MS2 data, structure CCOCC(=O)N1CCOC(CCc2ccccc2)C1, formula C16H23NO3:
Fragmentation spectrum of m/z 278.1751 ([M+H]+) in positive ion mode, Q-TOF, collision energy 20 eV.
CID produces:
strong [> 30 %]: 204.1396 [C13H18NO+], 278.1758 [C16H24NO3+] | medium [5–30 %]: 130.0866 [C6H12NO2+], 131.0707 [C6H11O3+], 131.0859 [C10H11+], 148.0973 [C6H14NO3+], 192.1393 [C12H18NO+], 206.1518, 250.1805 [C15H24NO2+] | weak [≤ 5 %]: 74.0603 [C3H8NO+], 174.1277 [C12H16N+], 260.1651 [C16H22NO2+]
